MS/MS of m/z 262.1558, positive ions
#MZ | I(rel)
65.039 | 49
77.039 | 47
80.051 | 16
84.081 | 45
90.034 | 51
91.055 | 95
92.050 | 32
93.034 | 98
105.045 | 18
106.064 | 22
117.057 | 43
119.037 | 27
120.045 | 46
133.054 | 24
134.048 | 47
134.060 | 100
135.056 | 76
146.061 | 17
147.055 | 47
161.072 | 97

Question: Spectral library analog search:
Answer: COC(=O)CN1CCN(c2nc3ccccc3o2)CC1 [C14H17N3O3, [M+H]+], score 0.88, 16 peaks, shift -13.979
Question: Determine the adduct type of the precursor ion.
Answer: [M+H]+
Question: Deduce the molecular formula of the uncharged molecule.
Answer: C14H19N3O2
Question: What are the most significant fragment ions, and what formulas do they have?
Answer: 161.072 C9H9N2O+; 135.056 C7H7N2O+; 90.034 C6H4N+
Question: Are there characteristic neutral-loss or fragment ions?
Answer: 77.039 = phenyl
Question: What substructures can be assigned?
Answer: tertiary amine, benzene ring, morpholine
Question: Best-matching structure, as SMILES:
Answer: C1(CN(C)C)CN(c2nc3ccccc3o2)CCO1
Question: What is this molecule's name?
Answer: {[4-(1,3-benzoxazol-2-yl)morpholin-2-yl]methyl}dimethylamine
Question: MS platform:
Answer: Bruker timsTOF Pro 2
Question: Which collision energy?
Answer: 60 eV
Question: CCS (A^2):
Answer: 153.1
